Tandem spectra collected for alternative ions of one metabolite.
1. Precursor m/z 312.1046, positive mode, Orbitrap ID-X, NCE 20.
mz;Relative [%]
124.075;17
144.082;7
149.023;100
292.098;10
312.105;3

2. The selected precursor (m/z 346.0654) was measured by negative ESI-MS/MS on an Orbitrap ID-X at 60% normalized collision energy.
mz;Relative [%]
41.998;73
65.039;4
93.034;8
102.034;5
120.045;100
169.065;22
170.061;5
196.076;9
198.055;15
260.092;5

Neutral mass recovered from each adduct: 311.0973 from 312.1046 as [M+H]+, 311.0960 from 346.0654 as [M+Cl]-.
Formula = C15H15F2NO4
Fragments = from the [M+Cl]- precursor, 198.055 C12H8NO2-, 196.076 C13H10NO-, 120.045 C7H6NO-, 93.034 C6H5O-, 41.998 CNO-
Smiles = O=C(O)c1cccc(C(=O)NCC23OCCCC2C3(F)F)c1
